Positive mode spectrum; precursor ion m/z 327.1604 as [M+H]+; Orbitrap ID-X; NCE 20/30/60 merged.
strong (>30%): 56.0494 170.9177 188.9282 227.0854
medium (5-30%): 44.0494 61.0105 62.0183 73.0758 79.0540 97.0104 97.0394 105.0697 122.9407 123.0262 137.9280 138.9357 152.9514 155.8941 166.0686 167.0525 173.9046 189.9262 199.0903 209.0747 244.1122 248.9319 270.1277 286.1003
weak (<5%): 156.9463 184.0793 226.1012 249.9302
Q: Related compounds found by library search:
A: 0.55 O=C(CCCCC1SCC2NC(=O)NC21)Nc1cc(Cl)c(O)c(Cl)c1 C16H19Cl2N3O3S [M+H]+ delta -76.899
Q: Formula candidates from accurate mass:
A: C15H25F3O2S (+1.2 ppm), C13H22N6O2S (+1.9 ppm), C8H23ClN10S (+4.6 ppm); 22 CHNOPSFCl formulas within 5 ppm
Q: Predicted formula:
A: C13H22N6O2S
Q: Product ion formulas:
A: 227.0854 C10H15N2O2S+, 123.0262 C7H7S+, 97.0394 C4H5N2O+, 97.0104 C5H5S+, 73.0758 C3H9N2+, 61.0105 C2H5S+, 56.0494 C3H6N+, 44.0494 C2H6N+
Q: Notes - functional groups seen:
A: amide; urea; thioether
Q: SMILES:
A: [N-]=[N+]=NCCCNC(=O)CCCCC1SCC2NC(=O)NC21
Q: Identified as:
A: N-(3-Azidopropyl)biotinamide
